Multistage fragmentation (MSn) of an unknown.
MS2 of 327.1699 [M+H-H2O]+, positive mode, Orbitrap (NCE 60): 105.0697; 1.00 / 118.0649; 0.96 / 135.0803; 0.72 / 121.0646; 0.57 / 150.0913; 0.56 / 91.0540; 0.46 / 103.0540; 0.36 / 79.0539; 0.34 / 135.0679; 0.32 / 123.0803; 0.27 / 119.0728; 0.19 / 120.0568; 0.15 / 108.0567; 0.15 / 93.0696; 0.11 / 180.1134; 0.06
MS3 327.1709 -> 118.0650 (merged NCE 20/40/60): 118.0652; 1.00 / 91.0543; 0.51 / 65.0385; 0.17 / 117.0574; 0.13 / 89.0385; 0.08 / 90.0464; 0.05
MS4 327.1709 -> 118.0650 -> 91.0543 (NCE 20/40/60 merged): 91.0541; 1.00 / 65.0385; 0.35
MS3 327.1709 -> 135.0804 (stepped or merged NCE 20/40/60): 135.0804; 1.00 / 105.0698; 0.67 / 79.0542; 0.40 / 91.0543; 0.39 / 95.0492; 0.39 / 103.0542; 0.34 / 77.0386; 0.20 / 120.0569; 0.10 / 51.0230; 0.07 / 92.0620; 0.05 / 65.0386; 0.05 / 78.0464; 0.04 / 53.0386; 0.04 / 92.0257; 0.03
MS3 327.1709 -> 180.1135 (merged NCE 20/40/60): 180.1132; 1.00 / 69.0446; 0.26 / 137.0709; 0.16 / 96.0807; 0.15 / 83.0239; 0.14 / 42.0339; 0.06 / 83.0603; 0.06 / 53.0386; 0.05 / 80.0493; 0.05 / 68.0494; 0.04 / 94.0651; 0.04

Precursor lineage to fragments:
C19H23N2O3+ -(C11H15NO3)-> C8H8N+ -(CHN)-> C7H7+
C19H23N2O3+ -(C10H12N2O2)-> C9H11O+
{"formula": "C19H24N2O4", "smiles": "COc1cccc(C(O)CNC(=O)NC(C)c2cccc(OC)c2)c1"}
